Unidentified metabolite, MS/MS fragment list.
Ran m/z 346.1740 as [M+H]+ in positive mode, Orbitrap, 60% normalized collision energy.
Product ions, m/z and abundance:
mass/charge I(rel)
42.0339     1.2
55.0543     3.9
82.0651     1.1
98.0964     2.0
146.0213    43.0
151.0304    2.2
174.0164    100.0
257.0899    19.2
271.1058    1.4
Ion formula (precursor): C16H23F3N3O2+
What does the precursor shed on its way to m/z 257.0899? C4H11NO
State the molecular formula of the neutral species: C16H22F3N3O2
Q: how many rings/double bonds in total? 6
Best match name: 2-methyl-1-{2-methyl-4-[3-(trifluoromethyl)pyridine-4-carbonyl]piperazin-1-yl}propan-2-ol
What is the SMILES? CC1CN(C(=O)c2ccncc2C(F)(F)F)CCN1CC(C)(C)O
